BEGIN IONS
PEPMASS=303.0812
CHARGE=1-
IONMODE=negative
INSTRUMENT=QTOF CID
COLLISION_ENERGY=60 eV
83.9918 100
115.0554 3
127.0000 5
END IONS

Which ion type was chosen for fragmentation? [M-H]-. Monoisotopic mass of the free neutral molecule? 304.0882. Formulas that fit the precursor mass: C15H16N2O3S (+1.0 ppm), C20H13FO2 (-4.9 ppm), C10H16F4N2O2S (+5.3 ppm), C8H19ClFN4O3P (+5.7 ppm); 60 CHNOPSFCl formulas within 10 ppm. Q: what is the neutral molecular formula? C15H16N2O3S. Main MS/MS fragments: 83.9918 C3H2NS-. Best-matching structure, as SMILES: Cc1ccccc1CC(CNC(=O)c1cscn1)C(=O)O.
